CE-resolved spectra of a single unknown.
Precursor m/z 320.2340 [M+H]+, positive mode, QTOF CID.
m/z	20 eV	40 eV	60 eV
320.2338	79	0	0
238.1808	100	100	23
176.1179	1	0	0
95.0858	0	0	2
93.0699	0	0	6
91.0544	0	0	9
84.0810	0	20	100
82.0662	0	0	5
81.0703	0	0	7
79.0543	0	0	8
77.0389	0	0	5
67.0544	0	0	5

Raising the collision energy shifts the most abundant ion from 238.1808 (C14H24NO2+) to 84.0810 (C5H10N+).
Q: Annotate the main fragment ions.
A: 238.1808 C14H24NO2+, 84.0810 C5H10N+
Q: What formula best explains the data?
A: C18H29N3O2
Q: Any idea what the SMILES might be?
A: Cc1nccn1CC1CCCN1C(=O)CCCC1CCOCC1
